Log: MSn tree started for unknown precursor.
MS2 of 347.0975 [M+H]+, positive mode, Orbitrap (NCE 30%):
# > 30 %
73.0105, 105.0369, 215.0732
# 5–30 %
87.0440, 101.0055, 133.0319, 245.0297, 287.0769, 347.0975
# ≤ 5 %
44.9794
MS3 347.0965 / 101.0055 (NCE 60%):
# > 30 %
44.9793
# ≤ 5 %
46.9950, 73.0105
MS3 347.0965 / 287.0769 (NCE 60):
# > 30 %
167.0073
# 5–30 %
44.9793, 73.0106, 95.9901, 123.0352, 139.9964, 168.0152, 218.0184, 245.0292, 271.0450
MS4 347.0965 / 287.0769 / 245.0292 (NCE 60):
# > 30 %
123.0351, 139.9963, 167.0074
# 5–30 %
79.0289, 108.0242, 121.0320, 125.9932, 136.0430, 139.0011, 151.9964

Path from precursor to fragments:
C16H16FN4O2S+, minus C12H11FN4O gives C4H5OS+
C16H16FN4O2S+, minus C2H4O2 gives C14H12FN4S+, minus C3H6 gives C11H6FN4S+
FORMULA	C16H15FN4O2S
SMILES	S(c1ccc2nnc(-c3cccc(F)c3)n2n1)C(CC)C(=O)OC
